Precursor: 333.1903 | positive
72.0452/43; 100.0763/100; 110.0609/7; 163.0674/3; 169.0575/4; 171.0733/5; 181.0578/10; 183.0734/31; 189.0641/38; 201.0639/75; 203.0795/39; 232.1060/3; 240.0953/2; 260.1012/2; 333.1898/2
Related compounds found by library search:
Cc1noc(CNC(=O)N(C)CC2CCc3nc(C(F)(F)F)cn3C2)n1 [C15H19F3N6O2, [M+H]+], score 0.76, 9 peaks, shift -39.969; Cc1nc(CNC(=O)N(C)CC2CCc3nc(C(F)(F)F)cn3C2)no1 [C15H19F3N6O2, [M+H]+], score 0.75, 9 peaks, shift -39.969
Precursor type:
[M+H]+
Formulas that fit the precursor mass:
C15H23F3N4O (+1.9 ppm), C13H28F3N2O2P (-3.1 ppm), C17H32O2S2 (-4.1 ppm); 28 CHNOPSFCl formulas within 10 ppm
Based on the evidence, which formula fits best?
C15H23F3N4O
Which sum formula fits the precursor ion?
C15H24F3N4O+
Assign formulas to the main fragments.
203.0795 C9H10F3N2+; 201.0639 C9H8F3N2+; 189.0641 C8H8F3N2+; 183.0734 C9H9F2N2+; 171.0733 C8H9F2N2+; 110.0609 C6H8NO+; 100.0763 C5H10NO+; 72.0452 C3H6NO+
Structural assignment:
CCN(CC)C(=O)N(C)CC1CCc2nc(C(F)(F)F)cn2C1
MS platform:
Bruker timsTOF Pro 2
Collision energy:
40 eV
Collision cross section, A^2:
173.7
